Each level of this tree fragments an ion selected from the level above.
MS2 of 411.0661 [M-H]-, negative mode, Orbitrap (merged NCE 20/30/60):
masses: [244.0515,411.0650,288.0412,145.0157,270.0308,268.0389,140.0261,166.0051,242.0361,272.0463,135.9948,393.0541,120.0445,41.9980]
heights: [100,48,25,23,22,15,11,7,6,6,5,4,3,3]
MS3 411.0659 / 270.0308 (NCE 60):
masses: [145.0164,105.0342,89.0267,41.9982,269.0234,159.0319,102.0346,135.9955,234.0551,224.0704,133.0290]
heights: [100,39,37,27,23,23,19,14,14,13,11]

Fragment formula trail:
C22H17Cl2N2O2-, minus C7H8ClN gives C15H9ClNO2-
Formula	C22H18Cl2N2O2
Smiles	O=C(NCc1ccc(Cl)cc1)c1ccccc1C(=O)NCc1ccc(Cl)cc1
